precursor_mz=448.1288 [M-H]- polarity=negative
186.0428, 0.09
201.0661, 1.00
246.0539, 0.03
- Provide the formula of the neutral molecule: C22H19F4N3O3
- What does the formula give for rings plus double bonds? 13
- Report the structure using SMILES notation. COc1ccc(-c2ccc(=O)n(CCCC(=O)Nc3ccc(F)c(C(F)(F)F)c3)n2)cc1
- Which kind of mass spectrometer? Orbitrap ID-X
- Collision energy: NCE 30
